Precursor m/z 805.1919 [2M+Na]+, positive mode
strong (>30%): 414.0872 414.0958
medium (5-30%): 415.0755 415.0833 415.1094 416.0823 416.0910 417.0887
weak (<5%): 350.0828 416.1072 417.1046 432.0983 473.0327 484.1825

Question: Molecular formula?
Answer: C20H22ClNO3S
Question: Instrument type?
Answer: Bruker timsTOF Pro 2
Question: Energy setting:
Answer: 20 eV
Question: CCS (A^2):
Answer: 276.5
